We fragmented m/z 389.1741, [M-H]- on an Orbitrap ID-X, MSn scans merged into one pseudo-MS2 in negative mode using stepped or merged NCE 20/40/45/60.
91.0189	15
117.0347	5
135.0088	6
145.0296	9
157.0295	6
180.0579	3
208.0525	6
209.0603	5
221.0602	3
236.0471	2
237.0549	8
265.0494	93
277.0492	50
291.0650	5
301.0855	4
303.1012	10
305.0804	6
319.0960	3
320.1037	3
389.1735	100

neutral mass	390.1831
formula	C25H26O4
fragments	303.1012 C20H15O3-; 265.0494 C16H9O4-; 237.0549 C15H9O3-; 145.0296 C9H5O2-; 91.0189 C6H3O-
np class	Shikimates and Phenylpropanoids > Isoflavonoids > Isoflavones
smiles	c1c(O)ccc2c(=O)c(-c3ccc(O)c(CC=C(C)CCC=C(C)C)c3)coc12
name	Corylifol A
main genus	Cullen
